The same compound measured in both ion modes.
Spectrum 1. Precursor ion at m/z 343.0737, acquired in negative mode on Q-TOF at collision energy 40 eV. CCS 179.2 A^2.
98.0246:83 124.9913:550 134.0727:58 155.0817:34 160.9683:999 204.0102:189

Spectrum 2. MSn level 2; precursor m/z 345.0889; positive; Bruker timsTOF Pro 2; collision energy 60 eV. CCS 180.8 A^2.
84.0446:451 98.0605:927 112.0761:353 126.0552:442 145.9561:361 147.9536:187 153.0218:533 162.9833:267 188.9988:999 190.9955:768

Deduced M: 344.0810 from 343.0737 as [M-H]-, 344.0816 from 345.0889 as [M+H]+.
{"formula": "C14H18Cl2N4O2", "fragments": "from the [M-H]- precursor, 204.0102 C7H8Cl2N3-; 160.9683 C5H3Cl2N2-; 134.0727 C7H8N3-; 124.9913 C5H2ClN2-; 98.0246 C4H4NO2-", "smiles": "CCN1CC(C(=O)NCCNc2ncc(Cl)cc2Cl)CC1=O"}
